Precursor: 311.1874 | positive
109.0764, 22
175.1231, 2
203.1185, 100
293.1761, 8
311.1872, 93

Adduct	[M+H]+
Formula	C18H22N4O
Fragments	293.1761 C18H21N4+; 203.1185 C12H15N2O+; 109.0764 C6H9N2+
Neutral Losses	H2O (water) to 293.1761
Smiles	Cc1cccc(NC(=O)C2CCCN(Cc3ccccn3)C2)n1
Instrument	Bruker timsTOF Pro 2
Collision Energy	20 eV
Ccs	172.0
